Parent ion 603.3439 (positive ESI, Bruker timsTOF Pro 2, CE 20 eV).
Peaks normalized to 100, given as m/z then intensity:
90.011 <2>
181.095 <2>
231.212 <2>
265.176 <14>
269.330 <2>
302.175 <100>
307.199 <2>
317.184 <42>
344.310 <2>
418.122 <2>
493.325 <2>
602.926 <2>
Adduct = [2M+H]+
Formula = C18H23NO3
Fragments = 302.175 C18H24NO3+
Smiles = O=C(c1ccc(OC2CCOC2)cc1)N1CCC2(CC1)CC2
Name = 6-[4-(oxolan-3-yloxy)benzoyl]-6-azaspiro[2.5]octane
